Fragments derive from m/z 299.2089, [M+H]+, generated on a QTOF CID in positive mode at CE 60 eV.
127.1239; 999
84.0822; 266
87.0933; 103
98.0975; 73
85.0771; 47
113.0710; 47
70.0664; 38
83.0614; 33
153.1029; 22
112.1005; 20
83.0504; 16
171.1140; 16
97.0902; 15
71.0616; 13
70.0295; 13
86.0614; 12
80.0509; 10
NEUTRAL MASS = 298.2005
CANDIDATE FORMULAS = C14H26N4O3 (+3.8 ppm), C9H27ClN8O (+6.7 ppm), C19H26N2O (-9.7 ppm); 10 CHNOPSFCl formulas within 10 ppm
FORMULA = C14H26N4O3
FRAGMENTS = 127.1239 C7H15N2+; 113.0710 C5H9N2O+; 98.0975 C6H12N+; 87.0933 C4H11N2+; 85.0771 C4H9N2+; 84.0822 C5H10N+; 83.0614 C4H7N2+; 70.0664 C4H8N+
NAME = 4-(1-carbamoyl-1-methylethyl)-N-[(oxolan-2-yl)methyl]piperazine-1-carboxamide
SMILES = CC(C)(C(N)=O)N1CCN(C(=O)NCC2CCCO2)CC1
